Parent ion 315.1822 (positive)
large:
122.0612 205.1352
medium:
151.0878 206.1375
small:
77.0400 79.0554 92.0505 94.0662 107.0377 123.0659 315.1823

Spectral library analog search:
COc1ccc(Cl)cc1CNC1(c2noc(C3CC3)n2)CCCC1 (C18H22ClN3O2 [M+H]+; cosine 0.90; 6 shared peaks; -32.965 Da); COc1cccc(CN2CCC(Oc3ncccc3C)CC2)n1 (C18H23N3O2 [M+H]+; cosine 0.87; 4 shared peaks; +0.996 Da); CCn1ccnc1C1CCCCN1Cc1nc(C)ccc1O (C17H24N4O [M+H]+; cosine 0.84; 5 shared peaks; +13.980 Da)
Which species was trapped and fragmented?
[M+H]+
Formula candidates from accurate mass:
C17H22N4O2 (+2.1 ppm), C9H26N6O4S (+4.1 ppm), C9H27ClN8S (-5.9 ppm), C10H27FN6S2 (+8.5 ppm); 28 CHNOPSFCl formulas within 10 ppm
Composition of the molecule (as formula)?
C17H22N4O2
Formula, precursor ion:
C17H23N4O2+
Determine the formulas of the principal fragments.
205.1352 C12H17N2O+; 151.0878 C8H11N2O+; 122.0612 C7H8NO+; 94.0662 C6H8N+; 77.0400 C6H5+
What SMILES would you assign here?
O(C)c1cccc(CN2CCC(Oc3ncc(C)cn3)CC2)n1
Which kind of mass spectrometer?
Bruker timsTOF Pro 2
Energy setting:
stepped 20/40/60 eV
CCS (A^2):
179.1
